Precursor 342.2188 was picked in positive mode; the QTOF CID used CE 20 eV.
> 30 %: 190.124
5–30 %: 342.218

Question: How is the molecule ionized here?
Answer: [M+H]+
Question: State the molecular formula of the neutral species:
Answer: C20H27N3O2
Question: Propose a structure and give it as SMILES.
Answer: c1ccc(C(CN2CCOCC2)NCc2noc3c2CCCC3)cc1
Question: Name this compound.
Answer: [2-(morpholin-4-yl)-1-phenylethyl][(4,5,6,7-tetrahydro-1,2-benzoxazol-3-yl)methyl]amine
